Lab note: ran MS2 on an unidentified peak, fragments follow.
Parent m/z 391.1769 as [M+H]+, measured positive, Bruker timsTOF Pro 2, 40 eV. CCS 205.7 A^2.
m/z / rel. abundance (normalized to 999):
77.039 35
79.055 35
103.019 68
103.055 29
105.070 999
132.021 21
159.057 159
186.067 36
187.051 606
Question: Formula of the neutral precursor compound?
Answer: C22H22N4O3
Question: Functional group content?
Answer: amide; lactam; benzene ring
Question: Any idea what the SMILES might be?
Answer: Cc1ccc(CN2CCC(NC(=O)c3ccc(-c4nc(C)no4)cc3)C2=O)cc1
Question: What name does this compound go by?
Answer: 4-(3-methyl-1,2,4-oxadiazol-5-yl)-N-{1-[(4-methylphenyl)methyl]-2-oxopyrrolidin-3-yl}benzamide
